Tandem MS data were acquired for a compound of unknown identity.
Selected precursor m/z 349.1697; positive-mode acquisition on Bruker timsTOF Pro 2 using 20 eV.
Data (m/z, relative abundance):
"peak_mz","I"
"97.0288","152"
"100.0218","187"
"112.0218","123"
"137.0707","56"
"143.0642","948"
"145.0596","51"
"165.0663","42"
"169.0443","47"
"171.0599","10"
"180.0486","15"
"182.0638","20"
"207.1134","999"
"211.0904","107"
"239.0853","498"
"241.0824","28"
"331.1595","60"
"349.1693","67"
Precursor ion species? [M+H]+
Determine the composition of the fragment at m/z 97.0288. C5H5O2+
Elemental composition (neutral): C17H24N4O2S
Unsaturation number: 8
Which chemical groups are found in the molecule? amide; pyrazole; thiazole
Molecular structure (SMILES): Cc1csc(CN(C)C(=O)C2CCOC2c2cnn(C(C)C)c2)n1
